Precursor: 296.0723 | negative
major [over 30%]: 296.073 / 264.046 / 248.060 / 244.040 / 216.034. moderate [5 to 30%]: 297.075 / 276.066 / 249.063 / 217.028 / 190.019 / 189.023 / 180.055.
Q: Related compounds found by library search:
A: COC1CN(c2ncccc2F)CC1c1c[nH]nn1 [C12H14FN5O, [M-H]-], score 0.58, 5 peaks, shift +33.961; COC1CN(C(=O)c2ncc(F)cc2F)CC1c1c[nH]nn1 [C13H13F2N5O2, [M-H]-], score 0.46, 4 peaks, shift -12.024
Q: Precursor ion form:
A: [M-H]-
Q: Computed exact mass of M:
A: 297.0793
Q: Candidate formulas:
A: C13H11N7S (-0.3 ppm), C9H16FN3O5S (+0.4 ppm), C12H13ClFN5O (+1.0 ppm), C7H13F2N7O2S (-8.0 ppm); 44 CHNOPSFCl formulas within 10 ppm
Q: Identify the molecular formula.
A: C12H13ClFN5O
Q: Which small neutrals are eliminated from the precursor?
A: FH (hydrogen fluoride) to 276.066; CH4O (methanol) to 264.046
Q: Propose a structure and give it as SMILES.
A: COC1CN(c2ncc(Cl)cc2F)CC1c1c[nH]nn1
Q: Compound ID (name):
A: 5-chloro-3-fluoro-2-[(3S,4S)-3-methoxy-4-(1H-1,2,3-triazol-4-yl)pyrrolidin-1-yl]pyridine
Q: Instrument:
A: Bruker timsTOF Pro 2
Q: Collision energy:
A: 20 eV
Q: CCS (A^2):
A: 170.1
